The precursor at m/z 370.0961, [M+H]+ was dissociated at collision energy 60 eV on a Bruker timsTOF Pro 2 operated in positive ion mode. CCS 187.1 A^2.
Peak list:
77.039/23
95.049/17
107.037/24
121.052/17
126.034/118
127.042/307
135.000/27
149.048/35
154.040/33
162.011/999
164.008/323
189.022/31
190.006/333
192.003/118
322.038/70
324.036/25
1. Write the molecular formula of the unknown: C19H16ClN3O3
2. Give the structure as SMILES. COc1ccc(NC(=O)c2cc(Cl)cc3cccnc23)cc1NC(C)=O
